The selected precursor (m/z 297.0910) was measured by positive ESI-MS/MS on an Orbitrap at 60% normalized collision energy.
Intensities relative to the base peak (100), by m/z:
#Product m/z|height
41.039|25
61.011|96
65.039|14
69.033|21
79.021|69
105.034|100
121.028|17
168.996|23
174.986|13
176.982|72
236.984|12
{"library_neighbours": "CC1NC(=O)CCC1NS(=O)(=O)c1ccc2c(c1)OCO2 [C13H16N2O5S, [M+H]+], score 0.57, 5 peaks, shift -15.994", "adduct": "[M+H-H2O]+", "neutral_mass": "314.0936", "candidate_formulas": "C13H24ClFOS2 (+0.6 ppm), C11H12F2N6O3 (+1.3 ppm), C10H19FN2O6S (-1.6 ppm), C13H18N2O5S (+2.1 ppm), C15H15N4O2P (+3.3 ppm); 33 CHNOPSFCl formulas within 5 ppm", "formula": "C13H18N2O5S", "groups": "carboxylic acid, amide, sulfonamide, benzene ring", "smiles": "CC(CNC(=O)c1cccc(S(=O)(=O)N(C)C)c1)C(=O)O"}
